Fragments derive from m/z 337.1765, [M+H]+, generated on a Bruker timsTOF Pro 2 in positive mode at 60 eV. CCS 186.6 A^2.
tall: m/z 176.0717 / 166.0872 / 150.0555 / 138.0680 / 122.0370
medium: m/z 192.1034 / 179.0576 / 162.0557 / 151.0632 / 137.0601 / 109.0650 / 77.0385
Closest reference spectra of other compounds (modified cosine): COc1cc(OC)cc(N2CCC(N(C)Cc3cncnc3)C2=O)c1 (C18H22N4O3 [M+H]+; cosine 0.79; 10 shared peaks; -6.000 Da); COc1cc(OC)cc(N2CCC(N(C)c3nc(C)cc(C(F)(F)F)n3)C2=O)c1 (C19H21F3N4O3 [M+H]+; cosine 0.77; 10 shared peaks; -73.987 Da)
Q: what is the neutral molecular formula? C17H24N2O5
Exercise: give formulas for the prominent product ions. 179.0576 C9H9NO3+, 176.0717 C10H10NO2+, 166.0872 C9H12NO2+, 150.0555 C8H8NO2+, 138.0680 C8H10O2+, 137.0601 C8H9O2+, 122.0370 C7H6O2+, 77.0385 C6H5+
Anyone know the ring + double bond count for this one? 7
Detected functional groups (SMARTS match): carboxylic acid; lactam; methoxy; tertiary amine; benzene ring
Structure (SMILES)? CCCN(CC(=O)O)C1CCN(c2cc(OC)cc(OC)c2)C1=O
